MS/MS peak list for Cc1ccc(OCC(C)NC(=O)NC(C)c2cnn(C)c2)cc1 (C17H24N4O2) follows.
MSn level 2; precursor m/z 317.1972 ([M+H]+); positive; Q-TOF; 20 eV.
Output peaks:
- major (over 30%): 109.077 166.123
- moderate (5 to 30%): 83.061
- minor (up to 5%): 101.072 149.097 209.129 235.145
CCS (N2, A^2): 180.8
